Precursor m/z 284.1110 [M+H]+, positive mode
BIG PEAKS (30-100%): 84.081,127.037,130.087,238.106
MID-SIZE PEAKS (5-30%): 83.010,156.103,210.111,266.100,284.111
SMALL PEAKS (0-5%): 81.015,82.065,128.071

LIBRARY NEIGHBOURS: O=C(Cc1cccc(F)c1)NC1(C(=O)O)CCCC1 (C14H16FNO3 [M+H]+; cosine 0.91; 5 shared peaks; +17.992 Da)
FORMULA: C11H16F3NO4
FRAGMENTS: 238.106 C10H15F3NO2+, 127.037 C4H6F3O+, 84.081 C5H10N+
DIAGNOSTIC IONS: 84.081 = tetrahydropyridinium (piperidine type)
SMILES: CC(OCC(F)(F)F)C(=O)N1CCCCC1C(=O)O
INSTRUMENT: Bruker timsTOF Pro 2
COLLISION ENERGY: stepped 20/40/60 eV
CCS: 152.4
